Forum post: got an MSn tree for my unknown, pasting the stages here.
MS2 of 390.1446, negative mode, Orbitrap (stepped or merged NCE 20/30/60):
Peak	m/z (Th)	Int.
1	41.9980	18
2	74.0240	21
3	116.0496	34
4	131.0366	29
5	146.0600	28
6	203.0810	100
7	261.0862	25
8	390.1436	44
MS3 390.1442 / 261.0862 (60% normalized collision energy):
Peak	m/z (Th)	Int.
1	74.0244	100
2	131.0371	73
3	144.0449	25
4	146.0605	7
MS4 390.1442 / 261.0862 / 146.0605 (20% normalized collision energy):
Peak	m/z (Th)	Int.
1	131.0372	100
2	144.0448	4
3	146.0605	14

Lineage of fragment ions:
C22H20N3O4-, minus C9H7N gives C13H13N2O4-, minus C4H5NO3 gives C9H8NO-
1. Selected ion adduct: [M-H]-
2. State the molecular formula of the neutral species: C22H21N3O4
3. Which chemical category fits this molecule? Organic acids and derivatives > Carboxylic acids and derivatives
4. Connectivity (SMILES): COc1ccc2c(ccn2CC(=O)NC(Cc2c[nH]c3ccccc23)C(=O)O)c1
